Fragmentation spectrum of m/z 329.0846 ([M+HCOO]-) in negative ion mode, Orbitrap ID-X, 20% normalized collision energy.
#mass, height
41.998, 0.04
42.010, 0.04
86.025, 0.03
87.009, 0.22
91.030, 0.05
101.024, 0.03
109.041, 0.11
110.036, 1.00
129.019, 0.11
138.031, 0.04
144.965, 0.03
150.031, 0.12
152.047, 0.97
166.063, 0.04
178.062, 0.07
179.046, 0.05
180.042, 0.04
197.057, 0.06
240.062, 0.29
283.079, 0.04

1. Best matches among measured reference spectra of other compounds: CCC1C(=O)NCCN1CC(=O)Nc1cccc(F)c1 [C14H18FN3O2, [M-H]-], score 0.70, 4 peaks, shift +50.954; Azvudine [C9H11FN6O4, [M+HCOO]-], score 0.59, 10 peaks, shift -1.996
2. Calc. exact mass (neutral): 284.0869
3. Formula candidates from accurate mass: C9H12N6O5 (-1.8 ppm), C11H19Cl2FN2O (+1.9 ppm), C17H16O2S (-2.5 ppm), C10H13FN6OS (+3.0 ppm), C8H15F2N4O3P (+5.0 ppm); 18 CHNOPSFCl formulas within 5 ppm
4. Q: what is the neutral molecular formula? C9H12N6O5
5. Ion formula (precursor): C10H13N6O7-
6. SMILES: [N-]=[N+]=NC1(CO)OC(n2ccc(N)nc2=O)C(O)C1O
7. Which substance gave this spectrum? 4'-Azidocytidine
